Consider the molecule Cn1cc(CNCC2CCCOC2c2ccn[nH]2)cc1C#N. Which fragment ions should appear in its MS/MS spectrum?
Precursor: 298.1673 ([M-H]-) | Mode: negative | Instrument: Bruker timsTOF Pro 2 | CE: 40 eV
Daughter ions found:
mz <- c(80.039, 106.054, 107.062, 121.077, 133.077, 136.088, 144.059, 151.086, 163.111, 298.170)
rel_int <- c(13, 9, 12, 100, 40, 4, 9, 4, 7, 5)
